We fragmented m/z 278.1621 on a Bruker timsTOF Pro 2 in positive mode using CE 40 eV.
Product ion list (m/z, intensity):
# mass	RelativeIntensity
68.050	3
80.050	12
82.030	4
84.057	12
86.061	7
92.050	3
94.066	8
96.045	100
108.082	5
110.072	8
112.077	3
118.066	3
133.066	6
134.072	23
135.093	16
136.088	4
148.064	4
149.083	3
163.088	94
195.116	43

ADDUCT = [M+H]+
PRECURSOR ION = C13H20N5O2+
FRAGMENTS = 195.116 C10H15N2O2+, 163.088 C9H11N2O+, 96.045 C5H6NO+
FORMULA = C13H19N5O2
SMILES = C(c1cc(C)no1)N1CC(OC)CC1c1nc(C)n[nH]1
